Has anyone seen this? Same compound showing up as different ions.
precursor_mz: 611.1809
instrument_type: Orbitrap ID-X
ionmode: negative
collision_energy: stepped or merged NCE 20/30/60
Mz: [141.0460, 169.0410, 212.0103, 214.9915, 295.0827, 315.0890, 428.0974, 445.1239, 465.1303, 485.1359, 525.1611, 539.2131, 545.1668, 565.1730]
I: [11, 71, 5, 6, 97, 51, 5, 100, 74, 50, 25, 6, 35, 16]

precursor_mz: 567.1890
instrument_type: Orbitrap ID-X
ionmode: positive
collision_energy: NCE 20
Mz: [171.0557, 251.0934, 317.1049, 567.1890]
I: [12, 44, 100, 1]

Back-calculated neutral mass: 566.1827 from 611.1809 as [M+HCOO]-; 566.1817 from 567.1890 as [M+H]+.
FORMULA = C27H25F3N8OS
FRAGMENTS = from the [M+HCOO]- precursor, 565.1730 C27H24F3N8OS-; 295.0827 C13H13F2N4S-; 169.0410 C10H5N2O-; 141.0460 C9H5N2-
SMILES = N#Cc1cc2cc(CN3CCC(Nc4ncnc5sc(CC(F)(F)F)cc45)CC3)c(O)cc2n1Cc1cn[nH]c1
